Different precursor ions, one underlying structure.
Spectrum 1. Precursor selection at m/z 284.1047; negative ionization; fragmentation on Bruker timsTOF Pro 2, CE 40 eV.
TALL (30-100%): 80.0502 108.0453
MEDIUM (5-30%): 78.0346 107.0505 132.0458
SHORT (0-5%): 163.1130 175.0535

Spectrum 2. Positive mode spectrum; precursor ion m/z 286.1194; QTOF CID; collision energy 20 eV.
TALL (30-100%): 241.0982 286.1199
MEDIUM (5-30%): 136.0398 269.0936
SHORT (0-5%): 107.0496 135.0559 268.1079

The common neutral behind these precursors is 285.1120 from 284.1047 as [M-H]-; 285.1121 from 286.1194 as [M+H]+.
Q: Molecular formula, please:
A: C15H15N3O3
Q: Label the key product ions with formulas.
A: from the [M+H]+ precursor, 269.0936 C15H13N2O3+, 241.0982 C14H13N2O2+, 136.0398 C7H6NO2+
Q: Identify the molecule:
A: N-[4-(carbamoylmethyl)phenyl]-1-methyl-2-oxo-1,2-dihydropyridine-4-carboxamide
Q: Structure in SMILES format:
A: Cn1ccc(C(=O)Nc2ccc(CC(N)=O)cc2)cc1=O
